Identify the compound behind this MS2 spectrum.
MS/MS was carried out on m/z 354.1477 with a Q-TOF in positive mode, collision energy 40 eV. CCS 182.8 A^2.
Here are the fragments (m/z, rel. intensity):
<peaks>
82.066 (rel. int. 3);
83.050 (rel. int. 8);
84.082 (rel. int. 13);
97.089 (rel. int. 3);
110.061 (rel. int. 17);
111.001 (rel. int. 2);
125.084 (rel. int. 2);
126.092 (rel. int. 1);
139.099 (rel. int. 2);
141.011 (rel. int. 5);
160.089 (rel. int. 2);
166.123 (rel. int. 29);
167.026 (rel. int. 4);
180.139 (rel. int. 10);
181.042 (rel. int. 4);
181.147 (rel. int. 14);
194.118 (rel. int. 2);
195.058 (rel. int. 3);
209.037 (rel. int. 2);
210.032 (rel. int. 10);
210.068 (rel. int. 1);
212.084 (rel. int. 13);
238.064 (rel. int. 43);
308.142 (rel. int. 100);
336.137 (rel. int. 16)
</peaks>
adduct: [M+H]+
fragments: 308.142 C17H23ClNO2+; 238.064 C12H13ClNO2+; 166.123 C10H16NO+
neutral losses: CH2O2 (formic acid (or H2O + CO)) to 308.142
diagnostic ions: 84.082 = tetrahydropyridinium (piperidine type)
formula: C18H24ClNO4
rdbe: 7
groups: carboxylic acid, amide, benzene ring, piperidine, aryl chloride
smiles: CC(C)(CC(=O)O)CC(=O)N1CCC(Oc2ccccc2Cl)CC1
